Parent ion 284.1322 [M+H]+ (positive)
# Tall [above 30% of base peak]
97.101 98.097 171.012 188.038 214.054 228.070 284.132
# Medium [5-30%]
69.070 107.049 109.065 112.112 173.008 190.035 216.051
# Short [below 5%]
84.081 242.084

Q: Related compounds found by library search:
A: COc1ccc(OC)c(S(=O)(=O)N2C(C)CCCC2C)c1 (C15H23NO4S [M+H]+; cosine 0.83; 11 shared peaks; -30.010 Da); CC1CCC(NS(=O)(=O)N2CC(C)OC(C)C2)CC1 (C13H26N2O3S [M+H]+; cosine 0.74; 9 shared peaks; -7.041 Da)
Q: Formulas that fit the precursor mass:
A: C11H22FNO4S (-1.5 ppm), C14H21NO3S (+2.5 ppm), C10H20F2N3O2P (-4.2 ppm), C8H22N5O2PS (+6.1 ppm), C10H21NO8 (-6.3 ppm); 18 CHNOPSFCl formulas within 10 ppm
Q: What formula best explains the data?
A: C14H21NO3S
Q: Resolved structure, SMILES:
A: COc1cccc(S(=O)(=O)N2C(C)CCCC2C)c1
Q: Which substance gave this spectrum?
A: 1-(3-methoxybenzenesulfonyl)-2,6-dimethylpiperidine
Q: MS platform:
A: Bruker timsTOF Pro 2
Q: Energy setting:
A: 20 eV
Q: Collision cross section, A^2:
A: 158.7
